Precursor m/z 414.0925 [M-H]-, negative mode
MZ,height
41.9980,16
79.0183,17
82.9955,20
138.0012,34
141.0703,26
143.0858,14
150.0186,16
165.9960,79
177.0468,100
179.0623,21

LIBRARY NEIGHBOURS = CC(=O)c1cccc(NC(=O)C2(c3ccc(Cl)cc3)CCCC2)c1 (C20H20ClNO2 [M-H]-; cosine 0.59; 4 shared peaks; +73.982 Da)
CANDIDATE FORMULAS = C12H22FN5O6S2 (+0.5 ppm), C13H15F2N9O3S (+2.7 ppm), C22H22ClNO3S (-2.7 ppm); 106 CHNOPSFCl formulas within 5 ppm
FORMULA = C22H22ClNO3S
SMILES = O=C(NCC(O)(c1ccsc1)c1ccco1)C1(c2ccc(Cl)cc2)CCCC1
INSTRUMENT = Orbitrap ID-X
COLLISION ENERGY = 60% (normalized)
